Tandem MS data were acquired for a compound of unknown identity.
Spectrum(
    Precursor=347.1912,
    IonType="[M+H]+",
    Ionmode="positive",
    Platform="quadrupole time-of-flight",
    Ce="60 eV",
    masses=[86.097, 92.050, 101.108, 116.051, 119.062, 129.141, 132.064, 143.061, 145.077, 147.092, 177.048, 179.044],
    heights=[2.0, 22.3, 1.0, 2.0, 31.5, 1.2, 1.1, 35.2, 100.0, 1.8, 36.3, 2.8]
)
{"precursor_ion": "C18H27N4OS+", "fragments": "177.048 C9H9N2S+, 145.077 C9H9N2+, 143.061 C9H7N2+", "formula": "C18H26N4OS", "rdbe": "8", "name": "2-{[1-(1H-1,3-benzodiazol-2-yl)ethyl]sulfanyl}-1-(4-ethyl-1,4-diazepan-1-yl)ethan-1-one", "smiles": "c1cccc2[nH]c(C(C)SCC(=O)N3CCCN(CC)CC3)nc12"}
